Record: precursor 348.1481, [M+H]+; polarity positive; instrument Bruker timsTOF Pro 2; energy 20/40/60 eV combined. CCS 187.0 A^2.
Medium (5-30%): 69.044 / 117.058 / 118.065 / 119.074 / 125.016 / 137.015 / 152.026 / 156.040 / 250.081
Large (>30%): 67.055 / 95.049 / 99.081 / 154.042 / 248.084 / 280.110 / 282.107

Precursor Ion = C18H23ClN3O2+
Fragments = 280.110 C15H19ClNO2+, 248.084 C14H15ClNO+, 154.042 C8H9ClN+, 119.074 C8H9N+, 117.058 C8H7N+, 99.081 C6H11O+, 95.049 C6H7O+, 67.055 C5H7+
Diagnostic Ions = 125.016 = chlorobenzyl
Formula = C18H22ClN3O2
Smiles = COC1(C(=O)NCC(c2ccc(Cl)cc2)n2ccnc2)CCCC1
